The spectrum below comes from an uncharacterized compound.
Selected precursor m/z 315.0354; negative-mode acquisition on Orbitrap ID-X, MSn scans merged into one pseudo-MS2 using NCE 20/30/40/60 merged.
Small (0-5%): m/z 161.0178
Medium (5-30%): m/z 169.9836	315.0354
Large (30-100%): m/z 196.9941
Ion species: [M-H]-. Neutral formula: C16H13ClN2OS. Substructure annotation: amide, benzene ring, thiazole, aryl chloride. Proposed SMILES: Cc1cc2sc(NC(=O)Cc3ccccc3)nc2cc1Cl.
